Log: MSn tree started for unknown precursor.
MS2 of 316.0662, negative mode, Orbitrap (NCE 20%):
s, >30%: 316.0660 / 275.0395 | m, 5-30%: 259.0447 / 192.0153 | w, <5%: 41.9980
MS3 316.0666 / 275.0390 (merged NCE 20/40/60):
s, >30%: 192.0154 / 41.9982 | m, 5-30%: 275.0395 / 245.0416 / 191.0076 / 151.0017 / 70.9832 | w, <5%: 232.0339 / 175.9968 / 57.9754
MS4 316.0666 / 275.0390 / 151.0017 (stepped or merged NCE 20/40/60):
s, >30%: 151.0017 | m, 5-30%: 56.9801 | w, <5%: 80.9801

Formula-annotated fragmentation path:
C14H11FN5OS-, minus C2H3N gives C12H8FN4OS-
Precursor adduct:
[M-H]-
State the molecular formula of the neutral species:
C14H12FN5OS
SMILES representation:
CC(=NNc1nc(-c2ccc(F)cc2)cs1)c1nonc1C
Identify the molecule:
N-[4-(4-Fluoro-phenyl)-3H-thiazol-2-ylidene]-N'-[1-(4-methyl-furazan-3-yl)-ethylidene]-hydrazine
